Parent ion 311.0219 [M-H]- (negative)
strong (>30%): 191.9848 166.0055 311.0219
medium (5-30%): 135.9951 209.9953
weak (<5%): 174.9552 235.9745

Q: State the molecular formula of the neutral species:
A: C16H9ClN2O3
Q: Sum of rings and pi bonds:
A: 13
Q: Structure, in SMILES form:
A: n1(-c2ccccc2)c(=O)[nH]c2c(oc3ccc(Cl)cc32)c1=O
Q: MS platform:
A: Orbitrap ID-X
Q: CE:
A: NCE 30%
